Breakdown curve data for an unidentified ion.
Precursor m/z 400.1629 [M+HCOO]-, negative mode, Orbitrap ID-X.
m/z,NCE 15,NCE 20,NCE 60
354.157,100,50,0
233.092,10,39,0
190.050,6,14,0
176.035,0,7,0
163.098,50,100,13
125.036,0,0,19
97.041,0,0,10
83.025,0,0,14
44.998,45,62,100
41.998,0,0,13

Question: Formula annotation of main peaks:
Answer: 354.157 C18H20N5O3-; 233.092 C12H13N2O3-; 190.050 C10H8NO3-; 125.036 C5H5N2O2-; 97.041 C4H5N2O-; 83.025 C3H3N2O-; 41.998 CNO-
Question: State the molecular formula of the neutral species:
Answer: C18H21N5O3
Question: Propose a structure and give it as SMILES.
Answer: c1cccc(OC)c1C(=O)NCC(=O)N1CCn2c(nnc2C2CC2)C1
